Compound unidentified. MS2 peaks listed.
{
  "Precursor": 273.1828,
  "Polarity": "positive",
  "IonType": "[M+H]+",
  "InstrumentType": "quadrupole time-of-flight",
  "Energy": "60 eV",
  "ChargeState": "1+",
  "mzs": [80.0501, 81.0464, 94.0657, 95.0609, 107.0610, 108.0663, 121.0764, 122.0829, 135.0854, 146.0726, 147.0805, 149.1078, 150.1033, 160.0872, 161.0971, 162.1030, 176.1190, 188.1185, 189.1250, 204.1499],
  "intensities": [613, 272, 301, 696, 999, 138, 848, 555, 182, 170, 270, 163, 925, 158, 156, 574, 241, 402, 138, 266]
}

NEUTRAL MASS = 272.1749
FORMULA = C14H20N6
SMILES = CC(C)c1nccc(N2CCC(n3ccnn3)CC2)n1
